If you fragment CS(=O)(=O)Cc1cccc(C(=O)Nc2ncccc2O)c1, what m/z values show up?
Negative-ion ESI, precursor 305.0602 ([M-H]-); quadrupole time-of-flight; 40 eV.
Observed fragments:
ion 227.0737: 4 | ion 226.0754: 94 | ion 225.0666: 5 | ion 223.0863: 4 | ion 208.0638: 17 | ion 207.0539: 4 | ion 183.0715: 6 | ion 183.0654: 3 | ion 155.0746: 16 | ion 135.0201: 100 | ion 78.9850: 5
Ion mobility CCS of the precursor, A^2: 171.4
